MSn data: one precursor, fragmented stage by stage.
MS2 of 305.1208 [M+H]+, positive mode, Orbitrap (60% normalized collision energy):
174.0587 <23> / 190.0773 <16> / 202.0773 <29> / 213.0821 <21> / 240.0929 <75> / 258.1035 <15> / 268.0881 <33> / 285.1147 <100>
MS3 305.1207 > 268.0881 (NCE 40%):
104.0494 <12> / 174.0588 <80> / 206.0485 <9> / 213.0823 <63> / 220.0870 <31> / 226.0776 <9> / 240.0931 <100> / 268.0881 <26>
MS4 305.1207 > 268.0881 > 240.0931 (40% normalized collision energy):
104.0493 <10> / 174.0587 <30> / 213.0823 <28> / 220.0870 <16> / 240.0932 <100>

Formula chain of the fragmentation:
C15H15F2N4O+ -(FH4N)-> C15H11FN3O+ -(CO)-> C14H11FN3+
Q: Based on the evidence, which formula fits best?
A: C15H14F2N4O
Q: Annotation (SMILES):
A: NC(=O)C1(F)CCN(c2ncnc(-c3ccccc3)c2F)C1
